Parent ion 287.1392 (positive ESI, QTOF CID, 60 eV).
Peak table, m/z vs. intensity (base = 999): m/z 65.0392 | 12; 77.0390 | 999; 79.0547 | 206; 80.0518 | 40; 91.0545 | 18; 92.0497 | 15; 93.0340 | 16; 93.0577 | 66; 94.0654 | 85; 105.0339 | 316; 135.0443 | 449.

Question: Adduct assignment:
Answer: [M+H]+
Question: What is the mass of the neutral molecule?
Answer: 286.1317
Question: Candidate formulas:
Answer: C16H18N2O3 (+0.6 ppm), C9H24ClN4O2P (-2.2 ppm), C10H23ClN2O5 (+8.3 ppm), C11H24FO5P (-9.1 ppm); 31 CHNOPSFCl formulas within 10 ppm
Question: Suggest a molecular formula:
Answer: C16H18N2O3
Question: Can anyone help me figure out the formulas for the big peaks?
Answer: 135.0443 C8H7O2+, 105.0339 C7H5O+, 94.0654 C6H8N+, 79.0547 C6H7+, 77.0390 C6H5+
Question: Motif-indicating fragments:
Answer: 77.0390 = phenyl
Question: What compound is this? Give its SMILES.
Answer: OCCN(Cc1cccnc1)Cc1cccc2c1OCO2
Question: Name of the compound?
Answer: 2-{[(1,3-dioxaindan-4-yl)methyl][(pyridin-3-yl)methyl]amino}ethan-1-ol
